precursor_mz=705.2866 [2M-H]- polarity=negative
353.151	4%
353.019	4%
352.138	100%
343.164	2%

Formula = C16H18F3N5O
Instrument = Bruker timsTOF Pro 2
Collision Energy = 20 eV
Ccs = 235.1
